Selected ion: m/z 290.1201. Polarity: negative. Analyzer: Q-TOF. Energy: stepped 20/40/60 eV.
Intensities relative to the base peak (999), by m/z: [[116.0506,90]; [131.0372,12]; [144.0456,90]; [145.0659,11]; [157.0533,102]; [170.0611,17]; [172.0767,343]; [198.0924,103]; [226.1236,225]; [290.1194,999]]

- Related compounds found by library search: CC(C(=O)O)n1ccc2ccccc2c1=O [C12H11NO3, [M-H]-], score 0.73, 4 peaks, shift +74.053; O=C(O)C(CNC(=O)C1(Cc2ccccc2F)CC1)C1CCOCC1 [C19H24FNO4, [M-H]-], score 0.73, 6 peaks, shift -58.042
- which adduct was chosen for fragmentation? [M-H]-
- Neutral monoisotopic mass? 291.1271
- What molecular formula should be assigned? C16H18FNO3
- Which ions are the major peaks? 226.1236 C15H16NO-, 198.0924 C13H12NO-, 172.0767 C11H10NO-
- Index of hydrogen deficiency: 8
- Which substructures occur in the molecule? carboxylic acid; amide; benzene ring; pyrrolidine; aryl fluoride
- Output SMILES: O=C(O)C1CCN(C(=O)C2(Cc3ccccc3F)CC2)C1
